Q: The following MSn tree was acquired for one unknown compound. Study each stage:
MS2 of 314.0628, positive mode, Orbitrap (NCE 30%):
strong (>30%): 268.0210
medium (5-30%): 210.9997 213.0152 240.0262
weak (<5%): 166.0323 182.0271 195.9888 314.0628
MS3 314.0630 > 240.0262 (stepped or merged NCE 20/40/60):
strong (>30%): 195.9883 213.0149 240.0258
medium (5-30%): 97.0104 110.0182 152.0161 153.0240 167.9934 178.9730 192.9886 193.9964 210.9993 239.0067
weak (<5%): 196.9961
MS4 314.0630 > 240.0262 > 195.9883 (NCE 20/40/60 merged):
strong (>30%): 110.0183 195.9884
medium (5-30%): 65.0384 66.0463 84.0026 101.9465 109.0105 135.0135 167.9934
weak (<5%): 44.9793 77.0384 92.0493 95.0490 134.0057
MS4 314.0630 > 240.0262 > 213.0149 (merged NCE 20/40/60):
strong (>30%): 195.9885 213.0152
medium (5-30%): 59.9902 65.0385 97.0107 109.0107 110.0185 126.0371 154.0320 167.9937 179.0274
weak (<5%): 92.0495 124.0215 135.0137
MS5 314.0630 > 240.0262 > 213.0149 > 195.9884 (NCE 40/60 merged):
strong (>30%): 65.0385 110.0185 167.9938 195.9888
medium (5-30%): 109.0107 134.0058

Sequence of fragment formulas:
C12H16N3O3S2+ -(C3H6O2)-> C9H10N3OS2+ -(CH4N2)-> C8H6NOS2+
C12H16N3O3S2+ -(C3H6O2)-> C9H10N3OS2+ -(CHN)-> C8H9N2OS2+ -(H3N)-> C8H6NOS2+
Q: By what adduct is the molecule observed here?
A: [M+H]+
Q: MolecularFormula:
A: C12H15N3O3S2
Q: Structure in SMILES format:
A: c1(SCC(=O)OCC)nc2sc(C)c(C)c2c(=O)n1N
